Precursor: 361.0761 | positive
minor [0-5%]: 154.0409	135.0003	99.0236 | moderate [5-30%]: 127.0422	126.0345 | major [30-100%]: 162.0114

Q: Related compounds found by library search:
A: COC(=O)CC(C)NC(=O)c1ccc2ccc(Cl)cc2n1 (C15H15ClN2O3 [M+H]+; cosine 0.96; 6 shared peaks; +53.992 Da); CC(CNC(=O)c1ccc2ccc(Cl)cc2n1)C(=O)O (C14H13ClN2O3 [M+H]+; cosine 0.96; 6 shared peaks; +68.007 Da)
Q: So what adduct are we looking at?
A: [M+H]+
Q: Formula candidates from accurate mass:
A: C11H19ClF5O3P (+2.1 ppm), C18H14ClFN2O3 (+3.1 ppm), C13H20ClF3N2S2 (-5.6 ppm), C10H11F2N8O3P (+7.9 ppm); 141 CHNOPSFCl formulas within 10 ppm
Q: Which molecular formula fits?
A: C18H14ClFN2O3
Q: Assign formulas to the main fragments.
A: 126.0345 C6H5FNO+
Q: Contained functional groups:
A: amide; methoxy; benzene ring; pyridine; aryl fluoride; aryl chloride
Q: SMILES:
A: c1(OC)cc(F)c(NC(=O)c2ccc3ccc(Cl)cc3n2)cc1OC
Q: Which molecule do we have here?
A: 7-chloro-N-(2-fluoro-4,5-dimethoxyphenyl)quinoline-2-carboxamide
Q: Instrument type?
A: Bruker timsTOF Pro 2
Q: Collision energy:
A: 60 eV
Q: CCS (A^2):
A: 185.2
